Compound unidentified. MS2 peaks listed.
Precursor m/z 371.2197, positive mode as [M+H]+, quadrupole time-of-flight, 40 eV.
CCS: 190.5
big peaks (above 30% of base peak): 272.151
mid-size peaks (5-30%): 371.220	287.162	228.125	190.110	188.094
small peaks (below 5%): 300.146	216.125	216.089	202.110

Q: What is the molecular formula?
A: C19H26N6O2
Q: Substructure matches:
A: amide; aniline nitrogen; pyrrolidine; imidazole; pyrimidine
Q: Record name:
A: 2-[(9-cyclopropyl-9H-purin-6-yl)[(oxolan-2-yl)methyl]amino]-1-(pyrrolidin-1-yl)ethan-1-one
Q: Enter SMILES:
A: O=C(CN(CC1CCCO1)c1ncnc2c1ncn2C1CC1)N1CCCC1
